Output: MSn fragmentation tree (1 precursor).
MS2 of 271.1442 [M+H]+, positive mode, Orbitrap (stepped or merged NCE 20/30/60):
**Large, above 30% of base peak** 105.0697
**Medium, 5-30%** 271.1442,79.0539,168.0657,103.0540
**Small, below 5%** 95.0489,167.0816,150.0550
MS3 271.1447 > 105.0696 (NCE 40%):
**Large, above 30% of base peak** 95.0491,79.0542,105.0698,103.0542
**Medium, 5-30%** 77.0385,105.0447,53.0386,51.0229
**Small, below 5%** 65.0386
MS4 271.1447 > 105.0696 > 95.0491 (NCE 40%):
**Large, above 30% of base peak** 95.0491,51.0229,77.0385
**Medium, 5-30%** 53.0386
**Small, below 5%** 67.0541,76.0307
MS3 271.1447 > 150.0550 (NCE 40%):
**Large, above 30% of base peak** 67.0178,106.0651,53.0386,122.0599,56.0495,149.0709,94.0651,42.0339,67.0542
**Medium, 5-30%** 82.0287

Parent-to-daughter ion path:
C16H19N2O2+ -(C8H10N2O2)-> C8H9+
C16H19N2O2+ -(C8H11N)-> C8H8NO2+
FORMULA: C16H18N2O2
SMILES: Cc1ccccc1CNC(=O)c1cn(C)c(C)cc1=O
